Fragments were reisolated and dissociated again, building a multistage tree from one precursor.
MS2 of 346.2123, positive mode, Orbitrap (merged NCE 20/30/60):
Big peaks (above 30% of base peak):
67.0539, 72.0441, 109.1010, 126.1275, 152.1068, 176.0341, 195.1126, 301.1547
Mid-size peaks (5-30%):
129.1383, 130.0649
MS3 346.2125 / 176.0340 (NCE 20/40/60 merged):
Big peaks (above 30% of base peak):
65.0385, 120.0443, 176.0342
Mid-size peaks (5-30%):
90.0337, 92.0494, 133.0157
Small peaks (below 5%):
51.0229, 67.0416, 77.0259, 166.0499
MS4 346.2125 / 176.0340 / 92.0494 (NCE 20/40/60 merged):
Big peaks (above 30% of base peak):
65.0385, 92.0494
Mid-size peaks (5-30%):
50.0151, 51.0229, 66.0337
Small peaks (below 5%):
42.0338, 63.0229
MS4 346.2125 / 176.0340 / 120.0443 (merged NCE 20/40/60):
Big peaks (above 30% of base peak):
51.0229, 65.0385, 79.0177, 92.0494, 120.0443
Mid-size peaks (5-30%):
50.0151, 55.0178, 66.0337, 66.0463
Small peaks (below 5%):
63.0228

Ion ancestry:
C19H28N3O3+, minus C10H22N2 gives C9H6NO3+, minus C3O3 gives C6H6N+
C19H28N3O3+, minus C10H22N2 gives C9H6NO3+, minus C2O2 gives C7H6NO+
How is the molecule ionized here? [M+H]+
Elemental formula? C19H27N3O3
Give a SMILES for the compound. COc1ccc(C(=O)N(C)C)cc1NC(=O)N1CCCC1C1CCC1
